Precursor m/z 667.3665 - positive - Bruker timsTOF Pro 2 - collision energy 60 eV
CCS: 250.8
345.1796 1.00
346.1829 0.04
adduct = [2M+Na]+
formula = C17H26N2O4
precursor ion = C34H52N4NaO8+
fragments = 345.1796 C17H26N2NaO4+
